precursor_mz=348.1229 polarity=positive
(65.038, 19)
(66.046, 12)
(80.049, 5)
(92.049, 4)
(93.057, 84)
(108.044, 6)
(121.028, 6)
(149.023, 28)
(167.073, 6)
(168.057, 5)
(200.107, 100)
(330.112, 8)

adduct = [M+H]+
candidate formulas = C21H17NO4 (-0.4 ppm), C16H18ClN5O2 (+2.1 ppm), C12H26ClNO6S (-3.8 ppm), C14H14F5N5 (-3.8 ppm); 39 CHNOPSFCl formulas within 5 ppm
formula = C21H17NO4
groups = carboxylic acid, amide, benzene ring
smiles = Cc1ccc(Oc2ccc(NC(=O)c3ccccc3C(=O)O)cc2)cc1
instrument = Orbitrap ID-X, MSn scans merged into one pseudo-MS2
collision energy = merged NCE 15/20/40/60
